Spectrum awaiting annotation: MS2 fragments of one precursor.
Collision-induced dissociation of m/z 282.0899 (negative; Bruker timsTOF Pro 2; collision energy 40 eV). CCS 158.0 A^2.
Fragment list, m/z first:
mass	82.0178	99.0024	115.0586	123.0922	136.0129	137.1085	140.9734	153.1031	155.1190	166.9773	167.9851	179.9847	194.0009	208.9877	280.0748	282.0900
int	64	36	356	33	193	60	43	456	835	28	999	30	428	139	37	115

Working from [M-H]-: M = 282.0899 + 1.0073 = 283.0972 Da.
There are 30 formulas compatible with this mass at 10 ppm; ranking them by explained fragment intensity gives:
C10H16F3N3OS +2.0 ppm, 96%
C7H18ClN7OS -3.6 ppm, 96%
C10H14ClN7O +8.3 ppm, 89%
C10H16F3N3OS or C7H18ClN7OS? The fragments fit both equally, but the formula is C10H16F3N3OS (+2.0 ppm, RDBE 3).
Product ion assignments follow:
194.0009 C5H3F3N3S-, loss of C5H12O
179.9847 C4HF3N3S-, loss of C6H14O
167.9851 C3HF3N3S-, loss of C7H14O
Annotation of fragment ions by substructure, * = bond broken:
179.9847 *C(*)Nc1nc(C(F)(F)F)ns1
167.9851 *Nc1nc(C(F)(F)F)ns1
Structure: s1nc(C(F)(F)F)nc1NC(CO)CC(C)(C)C (C10H16F3N3OS).
